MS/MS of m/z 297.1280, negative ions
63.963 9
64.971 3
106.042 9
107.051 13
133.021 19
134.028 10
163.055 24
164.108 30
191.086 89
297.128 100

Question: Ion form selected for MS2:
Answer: [M-H]-
Question: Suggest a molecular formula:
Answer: C14H22N2O3S
Question: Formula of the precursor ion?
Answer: C14H21N2O3S-
Question: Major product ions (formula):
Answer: 191.086 C7H15N2O2S-; 164.108 C10H14NO-; 163.055 C5H11N2O2S-; 134.028 C4H8NO2S-; 133.021 C4H7NO2S-; 107.051 C7H7O-; 106.042 C7H6O-; 63.963 O2S-
Question: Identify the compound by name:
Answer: 3-{[(cyclopropylmethyl)[ethyl(methyl)sulfamoyl]amino]methyl}phenol
Question: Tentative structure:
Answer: CCN(C)S(=O)(=O)N(Cc1cccc(O)c1)CC1CC1
Question: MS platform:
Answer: Bruker timsTOF Pro 2
Question: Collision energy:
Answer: 20/40/60 eV combined
Question: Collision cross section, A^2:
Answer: 172.4
